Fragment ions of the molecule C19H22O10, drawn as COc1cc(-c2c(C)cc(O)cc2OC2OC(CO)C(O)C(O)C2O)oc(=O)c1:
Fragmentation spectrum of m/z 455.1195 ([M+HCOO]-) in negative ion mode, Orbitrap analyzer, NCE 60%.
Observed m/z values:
127.055:5 143.050:3 159.045:3[C10H7O2-] 160.053:3[C10H8O2-] 163.040:2[C9H7O3-] 171.045:100[C11H7O2-] 187.040:2[C11H7O3-] 188.047:38[C11H8O3-] 203.071:17[C12H11O3-] 204.042:3[C11H8O4-] 215.034:28[C12H7O4-] 247.060:7[C13H11O5-]
